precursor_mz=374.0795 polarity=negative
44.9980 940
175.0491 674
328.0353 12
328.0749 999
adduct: [M+HCOO]-
candidate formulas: C8H14ClF2N7O3 (-0.5 ppm), C14H14F3N3OS (+1.0 ppm), C17H8FN7 (-3.7 ppm), C19H11F4N (-4.5 ppm), C12H21Cl2NO5 (+4.9 ppm); 38 CHNOPSFCl formulas within 5 ppm
formula: C14H14F3N3OS
groups: amide, thiophene, pyrazole, trifluoromethyl
smiles: O=C(NCCn1nc(C(F)(F)F)cc1C1CC1)c1ccsc1
instrument: Orbitrap ID-X
collision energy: NCE 20
